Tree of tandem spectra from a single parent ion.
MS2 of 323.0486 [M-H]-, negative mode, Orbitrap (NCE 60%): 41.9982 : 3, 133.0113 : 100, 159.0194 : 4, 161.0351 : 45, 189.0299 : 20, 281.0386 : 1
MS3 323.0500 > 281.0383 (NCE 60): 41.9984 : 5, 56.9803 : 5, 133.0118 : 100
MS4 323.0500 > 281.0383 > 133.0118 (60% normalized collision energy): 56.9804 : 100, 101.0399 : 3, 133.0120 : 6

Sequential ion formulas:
C17H11N2O3S- -(C2H2O)-> C15H9N2O2S- -(C7H4N2O2)-> C8H5S-
formula: C17H12N2O3S
smiles: O=C1COc2ccc(NC(=O)c3cc4ccccc4s3)cc2N1
